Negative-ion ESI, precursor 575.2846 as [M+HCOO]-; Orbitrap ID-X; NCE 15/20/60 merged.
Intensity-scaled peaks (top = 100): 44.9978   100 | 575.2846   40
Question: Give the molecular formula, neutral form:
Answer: C30H42O8
Question: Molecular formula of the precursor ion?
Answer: C31H43O10-
Question: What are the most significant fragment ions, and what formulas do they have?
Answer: 44.9978 CHO2-
Question: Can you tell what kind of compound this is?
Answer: Lipids and lipid-like molecules > Steroids and steroid derivatives > Steroid lactones
Question: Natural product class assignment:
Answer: Terpenoids / Steroids / Bufadienolides
Question: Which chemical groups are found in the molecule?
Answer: alcohol; glycoside; steroid-type tetracycle
Question: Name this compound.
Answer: proscillaridin
Question: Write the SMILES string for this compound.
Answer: CC1OC(OC2C=C3CCC4C(CCC5(C)C(c6ccc(=O)oc6)CCC45O)C3(C)CC2)C(O)C(O)C1O
Question: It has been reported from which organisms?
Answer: Drimia maritima, Drimia indica
